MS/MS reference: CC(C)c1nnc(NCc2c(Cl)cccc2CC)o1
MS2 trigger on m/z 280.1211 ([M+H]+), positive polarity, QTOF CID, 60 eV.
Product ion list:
high (over 30%)	91.0547 [C7H7+] / 115.0547 [C9H7+] / 117.0703 [C9H9+]
mid (5 to 30%)	102.0467 [C8H6+] / 125.0158 [C7H6Cl+]
low (up to 5%)	89.0392 [C7H5+] / 103.0547 [C8H7+] / 151.0316 [C9H8Cl+] / 153.0472 [C9H10Cl+]
